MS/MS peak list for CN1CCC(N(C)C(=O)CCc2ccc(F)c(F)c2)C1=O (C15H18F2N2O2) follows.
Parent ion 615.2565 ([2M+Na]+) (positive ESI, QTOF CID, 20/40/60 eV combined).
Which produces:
strong (>30%): 157.0435 319.1225 [C15H18F2N2NaO2+]
medium (5-30%): 129.1032 [C6H13N2O+] 173.0376 [C9H7FNaO+] 175.0545
weak (<5%): 110.0839 [C6H10N2+] 145.0094
Collision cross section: 224.8
